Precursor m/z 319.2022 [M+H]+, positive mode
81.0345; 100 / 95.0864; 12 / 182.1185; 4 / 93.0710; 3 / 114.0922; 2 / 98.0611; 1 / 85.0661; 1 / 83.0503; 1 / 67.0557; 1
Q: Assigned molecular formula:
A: C18H26N2O3
Q: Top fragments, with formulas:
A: 182.1185 C10H16NO2+; 95.0864 C7H11+; 81.0345 C5H5O+
Q: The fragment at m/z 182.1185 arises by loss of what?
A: C8H11NO
Q: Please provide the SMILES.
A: O=C(NC(C1CC1)C1CC1)N(Cc1ccco1)CC1CCCO1
Q: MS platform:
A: Bruker timsTOF Pro 2
Q: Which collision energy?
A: 40 eV
Q: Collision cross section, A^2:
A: 175.8
